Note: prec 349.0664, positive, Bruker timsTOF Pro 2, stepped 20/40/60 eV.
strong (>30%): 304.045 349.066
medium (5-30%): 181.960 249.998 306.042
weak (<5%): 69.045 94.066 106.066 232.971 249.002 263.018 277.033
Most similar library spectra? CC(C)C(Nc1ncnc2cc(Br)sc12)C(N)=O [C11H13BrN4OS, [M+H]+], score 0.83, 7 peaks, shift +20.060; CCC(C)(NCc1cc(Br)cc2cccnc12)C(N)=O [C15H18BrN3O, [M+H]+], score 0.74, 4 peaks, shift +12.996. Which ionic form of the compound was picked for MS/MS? [M+H]+. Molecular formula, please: C15H17BrN4O. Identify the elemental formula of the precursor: C15H18BrN4O+. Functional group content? amide, benzene ring, pyrimidine, aryl bromide. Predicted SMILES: CC(C)C(Nc1ccnc(-c2ccc(Br)cc2)n1)C(N)=O.
